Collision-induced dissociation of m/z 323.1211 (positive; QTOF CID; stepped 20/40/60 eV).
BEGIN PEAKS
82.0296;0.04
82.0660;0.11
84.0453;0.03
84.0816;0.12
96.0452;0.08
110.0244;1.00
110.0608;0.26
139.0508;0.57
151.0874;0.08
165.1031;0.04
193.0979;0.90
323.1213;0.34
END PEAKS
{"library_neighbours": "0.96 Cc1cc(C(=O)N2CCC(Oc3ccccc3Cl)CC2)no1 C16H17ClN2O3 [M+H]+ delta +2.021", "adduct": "[M+H]+", "neutral_mass": "322.1129", "candidate_formulas": "C16H16F2N2O3 (+2.9 ppm), C10H18F4N2O5 (-4.2 ppm), C8H21ClF2N6OS (-4.9 ppm), C15H24ClFO2S (-9.7 ppm); 61 CHNOPSFCl formulas within 10 ppm", "formula": "C16H16F2N2O3", "diagnostic_ions": "84.0816 = tetrahydropyridinium (piperidine type)", "groups": "amide, benzene ring, piperidine, aryl fluoride", "name": "4-(2,4-difluorophenoxy)-1-(5-methyl-1,2-oxazole-3-carbonyl)piperidine", "smiles": "Cc1cc(C(=O)N2CCC(Oc3ccc(F)cc3F)CC2)no1"}
